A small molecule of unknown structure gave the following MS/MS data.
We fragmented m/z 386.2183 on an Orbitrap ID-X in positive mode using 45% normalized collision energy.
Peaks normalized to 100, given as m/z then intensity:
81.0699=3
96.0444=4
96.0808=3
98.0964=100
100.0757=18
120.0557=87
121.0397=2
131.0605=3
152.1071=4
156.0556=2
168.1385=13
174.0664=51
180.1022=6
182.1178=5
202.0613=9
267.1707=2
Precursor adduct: [M+H]+
Anyone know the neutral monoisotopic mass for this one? 385.2114
What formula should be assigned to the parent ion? C20H28N5O3+
Which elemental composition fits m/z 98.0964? C6H12N+
Q: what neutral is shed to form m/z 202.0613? C10H20N2O
Determine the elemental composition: C20H27N5O3
Anyone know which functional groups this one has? amide; tertiary amine; pyridine; piperidine; morpholine
Molecular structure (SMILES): O=C(CCc1nc(-c2ccccn2)no1)N1CCC(CN2CCOCC2)CC1
